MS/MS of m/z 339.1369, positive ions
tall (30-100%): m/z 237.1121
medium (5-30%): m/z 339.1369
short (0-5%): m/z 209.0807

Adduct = [M+H]+
Neutral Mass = 338.1300
Candidate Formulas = C19H19ClN4 (-0.6 ppm), C16H22N2O4S (-1.2 ppm), C17H23O5P (+3.9 ppm), C9H19F5N6S (-4.7 ppm); 35 CHNOPSFCl formulas within 5 ppm
Formula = C16H22N2O4S
Precursor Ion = C16H23N2O4S+
Smiles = CCOc1cc(C(=O)NC2=NCCS2)cc(OCC)c1OCC
Name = N-(4,5-dihydro-1,3-thiazol-2-yl)-3,4,5-triethoxybenzamide
Instrument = Orbitrap ID-X
Collision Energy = NCE 20%
